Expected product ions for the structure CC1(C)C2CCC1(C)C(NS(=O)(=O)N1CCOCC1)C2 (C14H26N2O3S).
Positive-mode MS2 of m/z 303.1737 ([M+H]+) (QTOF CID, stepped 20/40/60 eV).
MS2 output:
ABUNDANT [over 30%]: m/z 81.0704 [C6H9+]	137.1331 [C10H17+]	167.0490	303.1742 [C14H27N2O3S+]
LESS ABUNDANT [5 to 30%]: m/z 79.0548 [C6H7+]	86.0605 [C4H8NO+]	95.0861 [C7H11+]	150.0228 [C4H8NO3S+]
LOW ABUNDANCE [up to 5%]: m/z 77.0391	88.0760 [C4H10NO+]
CCS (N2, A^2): 168.8
